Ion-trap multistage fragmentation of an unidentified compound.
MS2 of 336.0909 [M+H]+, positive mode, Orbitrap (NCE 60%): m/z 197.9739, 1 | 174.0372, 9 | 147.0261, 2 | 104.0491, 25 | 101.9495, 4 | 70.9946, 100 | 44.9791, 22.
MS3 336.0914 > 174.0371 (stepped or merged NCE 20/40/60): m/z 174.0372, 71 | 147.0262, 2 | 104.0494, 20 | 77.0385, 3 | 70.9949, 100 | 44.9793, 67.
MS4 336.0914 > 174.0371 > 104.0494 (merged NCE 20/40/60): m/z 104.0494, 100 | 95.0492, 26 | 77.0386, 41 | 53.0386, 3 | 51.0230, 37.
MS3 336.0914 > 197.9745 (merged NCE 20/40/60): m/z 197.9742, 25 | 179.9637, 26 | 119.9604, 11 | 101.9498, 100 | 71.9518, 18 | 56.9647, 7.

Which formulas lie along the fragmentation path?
C17H14N5OS+ -(C7H6N4O)-> C10H8NS+
Q: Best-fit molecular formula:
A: C17H13N5OS
Q: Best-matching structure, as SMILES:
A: n1cn(-c2cccc(OCc3csc(-c4ccccc4)n3)c2)nn1
